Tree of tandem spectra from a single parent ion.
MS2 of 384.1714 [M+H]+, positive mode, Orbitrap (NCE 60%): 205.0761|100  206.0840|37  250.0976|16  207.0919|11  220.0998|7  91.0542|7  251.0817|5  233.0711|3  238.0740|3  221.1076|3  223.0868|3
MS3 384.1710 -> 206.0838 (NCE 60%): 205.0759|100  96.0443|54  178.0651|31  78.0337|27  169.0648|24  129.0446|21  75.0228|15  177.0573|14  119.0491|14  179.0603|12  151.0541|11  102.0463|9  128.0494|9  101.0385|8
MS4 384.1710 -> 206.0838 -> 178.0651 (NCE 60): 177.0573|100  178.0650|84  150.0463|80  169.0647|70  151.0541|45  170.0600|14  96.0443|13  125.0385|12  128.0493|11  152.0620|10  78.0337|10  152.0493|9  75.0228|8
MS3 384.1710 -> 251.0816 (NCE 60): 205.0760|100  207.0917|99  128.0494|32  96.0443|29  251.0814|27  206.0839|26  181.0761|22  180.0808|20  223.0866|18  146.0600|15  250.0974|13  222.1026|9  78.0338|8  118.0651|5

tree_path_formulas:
C24H22N3O2+ -(C10H12NO2)-> C14H10N2+ -(CH2N)-> C13H8N+
- Identify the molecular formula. C24H21N3O2
- Resolved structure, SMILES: c1ccc2nc(-c3ccccn3)cc(C(=O)NC(CO)Cc3ccccc3)c2c1
